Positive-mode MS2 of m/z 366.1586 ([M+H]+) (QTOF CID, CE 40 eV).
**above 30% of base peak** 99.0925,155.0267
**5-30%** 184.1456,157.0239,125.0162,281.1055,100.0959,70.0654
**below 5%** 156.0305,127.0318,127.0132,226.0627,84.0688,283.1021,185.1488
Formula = C18H24ClN3O3
Smiles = COc1ccc(Cl)cc1CC(=O)N1CCN(CC(=O)NC2CC2)CC1
